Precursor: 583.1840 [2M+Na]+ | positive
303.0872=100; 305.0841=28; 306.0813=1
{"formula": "C14H17ClN2O2", "precursor_ion": "C28H34Cl2N4NaO4+", "fragments": "303.0872 C14H17ClN2NaO2+", "instrument": "Bruker timsTOF Pro 2", "collision_energy": "20/40/60 eV combined", "ccs": "229.3"}
